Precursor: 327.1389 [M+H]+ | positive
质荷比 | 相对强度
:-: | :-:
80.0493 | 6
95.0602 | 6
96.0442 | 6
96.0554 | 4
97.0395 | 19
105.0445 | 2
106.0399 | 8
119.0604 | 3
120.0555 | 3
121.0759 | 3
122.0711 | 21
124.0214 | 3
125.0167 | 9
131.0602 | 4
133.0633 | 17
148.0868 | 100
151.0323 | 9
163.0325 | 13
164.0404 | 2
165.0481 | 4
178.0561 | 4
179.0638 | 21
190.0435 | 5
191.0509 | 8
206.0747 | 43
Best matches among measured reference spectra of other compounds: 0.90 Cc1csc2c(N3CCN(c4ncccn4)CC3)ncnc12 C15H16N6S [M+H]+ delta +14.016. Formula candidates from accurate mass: C16H18N6S (+0.8 ppm), C7H18F4N6O4 (-2.9 ppm), C23H18O2 (+2.9 ppm), C15H22N2O4S (+4.9 ppm); 27 CHNOPSFCl formulas within 5 ppm. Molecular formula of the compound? C16H18N6S. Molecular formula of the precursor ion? C16H19N6S+. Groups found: piperazine, thiophene, pyrimidine. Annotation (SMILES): CCc1nc(N2CCN(c3ncccn3)CC2)c2ccsc2n1. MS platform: Orbitrap ID-X. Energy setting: NCE 60%.
